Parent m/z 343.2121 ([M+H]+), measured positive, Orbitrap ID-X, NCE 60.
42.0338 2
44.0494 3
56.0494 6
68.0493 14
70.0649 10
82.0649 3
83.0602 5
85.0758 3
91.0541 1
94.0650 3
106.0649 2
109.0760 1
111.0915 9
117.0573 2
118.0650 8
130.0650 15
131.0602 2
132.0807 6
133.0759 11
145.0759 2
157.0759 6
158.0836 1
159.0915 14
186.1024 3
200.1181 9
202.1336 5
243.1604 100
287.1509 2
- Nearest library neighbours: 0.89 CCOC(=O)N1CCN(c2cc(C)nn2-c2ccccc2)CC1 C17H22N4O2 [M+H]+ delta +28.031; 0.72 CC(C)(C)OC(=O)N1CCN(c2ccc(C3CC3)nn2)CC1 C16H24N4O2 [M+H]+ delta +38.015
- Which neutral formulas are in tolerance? C19H34OS2 (-0.8 ppm), C19H26N4O2 (-2.2 ppm), C16H32F2O3S (+2.3 ppm); 19 CHNOPSFCl formulas within 5 ppm
- What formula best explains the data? C19H26N4O2
- Determine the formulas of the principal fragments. 243.1604 C14H19N4+, 200.1181 C12H14N3+, 159.0915 C10H11N2+, 133.0759 C8H9N2+, 111.0915 C6H11N2+, 70.0649 C4H8N+, 68.0493 C4H6N+, 56.0494 C3H6N+
- Structure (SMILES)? Cc1cc(N2CCN(C(=O)OC(C)(C)C)CC2)n(-c2ccccc2)n1
